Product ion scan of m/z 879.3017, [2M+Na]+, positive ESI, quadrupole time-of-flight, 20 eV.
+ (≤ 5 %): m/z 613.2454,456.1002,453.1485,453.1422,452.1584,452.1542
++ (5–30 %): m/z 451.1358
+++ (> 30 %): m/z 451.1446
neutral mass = 428.1552
formula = C18H28N4O4S2
precursor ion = C36H56N8NaO8S4+
